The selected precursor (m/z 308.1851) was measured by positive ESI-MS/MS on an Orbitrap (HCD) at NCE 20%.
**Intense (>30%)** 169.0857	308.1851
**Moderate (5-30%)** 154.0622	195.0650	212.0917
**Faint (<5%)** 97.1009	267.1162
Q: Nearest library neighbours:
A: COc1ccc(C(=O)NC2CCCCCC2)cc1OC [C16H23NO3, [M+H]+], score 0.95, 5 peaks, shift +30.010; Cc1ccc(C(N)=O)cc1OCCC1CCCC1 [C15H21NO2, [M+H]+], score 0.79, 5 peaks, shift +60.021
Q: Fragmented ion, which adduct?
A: [M+H]+
Q: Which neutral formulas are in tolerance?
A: C15H27F2NOS (-1.0 ppm), C11H26N5O3P (+1.6 ppm), C17H25NO4 (-1.7 ppm), C10H22FN7O3 (+3.3 ppm), C10H25N7O2S (-4.0 ppm); 7 CHNOPSFCl formulas within 5 ppm
Q: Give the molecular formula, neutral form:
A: C17H25NO4
Q: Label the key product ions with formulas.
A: 212.0917 C10H14NO4+; 169.0857 C9H13O3+; 154.0622 C8H10O3+
Q: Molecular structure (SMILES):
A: COc1cc(C(=O)NC2CCC(C)CC2)cc(OC)c1OC
